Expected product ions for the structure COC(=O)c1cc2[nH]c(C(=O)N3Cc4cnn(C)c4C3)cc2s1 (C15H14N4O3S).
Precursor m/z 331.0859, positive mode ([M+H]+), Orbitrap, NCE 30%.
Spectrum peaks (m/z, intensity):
BIG PEAKS (> 30 %): 95.0600 [C5H7N2+] 124.0865 [C6H10N3+] 150.0658 [C7H8N3O+] 208.0060 [C9H6NO3S+]
MID-SIZE PEAKS (5–30 %): 256.0537 [C13H10N3OS+]
SMALL PEAKS (≤ 5 %): 125.0705 163.0788 228.0590
